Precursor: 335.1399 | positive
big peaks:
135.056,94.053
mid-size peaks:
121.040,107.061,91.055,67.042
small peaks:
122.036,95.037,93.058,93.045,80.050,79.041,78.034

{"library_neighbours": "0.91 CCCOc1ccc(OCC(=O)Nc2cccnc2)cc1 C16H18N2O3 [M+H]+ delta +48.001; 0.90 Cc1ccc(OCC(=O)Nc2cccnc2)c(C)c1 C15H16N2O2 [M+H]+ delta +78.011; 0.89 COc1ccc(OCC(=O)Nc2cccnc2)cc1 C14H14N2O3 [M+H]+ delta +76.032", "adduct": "[M+H]+", "candidate_formulas": "C20H18N2O3 (+2.6 ppm), C11H23N6O2PS (-4.4 ppm), C15H24F2N2S2 (-6.8 ppm), C20H21ClF2 (+7.9 ppm); 66 CHNOPSFCl formulas within 10 ppm", "formula": "C20H18N2O3", "precursor_ion": "C20H19N2O3+", "diagnostic_ions": "91.055 = benzyl/tropylium", "smiles": "O=C(COc1ccc(OCc2ccccc2)cc1)Nc1cccnc1", "instrument": "Bruker timsTOF Pro 2", "collision_energy": "60 eV", "ccs": "178.8"}
